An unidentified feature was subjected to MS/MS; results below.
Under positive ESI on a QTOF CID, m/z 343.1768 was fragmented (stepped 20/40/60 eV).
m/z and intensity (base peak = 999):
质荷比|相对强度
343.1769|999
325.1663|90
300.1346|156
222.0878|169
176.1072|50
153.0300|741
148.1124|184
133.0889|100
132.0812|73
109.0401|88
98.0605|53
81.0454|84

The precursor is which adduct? [M+H]+
Exact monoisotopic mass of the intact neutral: 342.1692
What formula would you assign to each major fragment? 300.1346 C16H18N3O3+; 222.0878 C10H12N3O3+; 153.0300 C6H5N2O3+; 148.1124 C10H14N+; 133.0889 C9H11N+
Proposed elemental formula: C18H22N4O3
Structural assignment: C(=O)(c1cc(C(=O)O)nn1C)N1CCN(c2ccc(C)cc2C)CC1
